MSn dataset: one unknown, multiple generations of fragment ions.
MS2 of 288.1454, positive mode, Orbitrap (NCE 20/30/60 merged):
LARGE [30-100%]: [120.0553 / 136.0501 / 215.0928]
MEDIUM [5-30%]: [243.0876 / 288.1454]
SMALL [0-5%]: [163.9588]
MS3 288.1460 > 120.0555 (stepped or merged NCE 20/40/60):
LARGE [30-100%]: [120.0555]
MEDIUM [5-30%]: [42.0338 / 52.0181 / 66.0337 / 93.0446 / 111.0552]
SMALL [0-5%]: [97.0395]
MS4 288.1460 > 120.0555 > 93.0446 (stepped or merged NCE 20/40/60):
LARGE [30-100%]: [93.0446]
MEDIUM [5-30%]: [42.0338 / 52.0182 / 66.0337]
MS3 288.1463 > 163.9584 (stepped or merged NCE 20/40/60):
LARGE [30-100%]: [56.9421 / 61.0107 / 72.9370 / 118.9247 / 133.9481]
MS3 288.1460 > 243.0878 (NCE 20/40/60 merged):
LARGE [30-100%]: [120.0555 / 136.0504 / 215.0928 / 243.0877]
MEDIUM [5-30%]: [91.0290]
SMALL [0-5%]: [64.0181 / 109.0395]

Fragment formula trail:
C14H18N5O2+ -(C8H12N2O2)-> C6H6N3+ -(CHN)-> C5H5N2+
C14H18N5O2+ -(C2H7N)-> C12H11N4O2+
{"adduct": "[M+H]+", "formula": "C14H17N5O2", "smiles": "CN(C)C(=O)C1CCCN1C(=O)c1nccn2ccnc12"}
